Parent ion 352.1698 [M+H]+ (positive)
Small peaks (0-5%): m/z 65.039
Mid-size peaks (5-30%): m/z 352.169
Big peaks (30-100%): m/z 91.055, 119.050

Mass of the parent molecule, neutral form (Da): 351.1617
Formula: C17H25N3O3S
Which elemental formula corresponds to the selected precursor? C17H26N3O3S+
What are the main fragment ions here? 119.050 C8H7O+; 91.055 C7H7+
What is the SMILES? Cc1cccc(C(=O)N2CCN(S(=O)(=O)N3CCCCC3)CC2)c1
MS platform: Bruker timsTOF Pro 2
Which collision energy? stepped 20/40/60 eV
CCS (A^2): 183.4
